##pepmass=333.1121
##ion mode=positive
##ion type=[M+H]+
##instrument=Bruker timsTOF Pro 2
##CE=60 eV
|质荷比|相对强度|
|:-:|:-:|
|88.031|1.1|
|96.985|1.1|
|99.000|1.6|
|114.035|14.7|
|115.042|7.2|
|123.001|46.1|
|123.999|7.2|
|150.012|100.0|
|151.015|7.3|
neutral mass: 332.1040
precursor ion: C16H18ClN4O2+
fragments: 150.012 C8H5ClN+, 123.001 C7H4Cl+, 114.035 C8H4N+
formula: C16H17ClN4O2
rdbe: 10
groups: tertiary amine; nitrile; benzene ring; morpholine; aryl chloride
smiles: CC1CN(Cc2ccc(C#N)cc2Cl)CC(c2nc(C)no2)O1
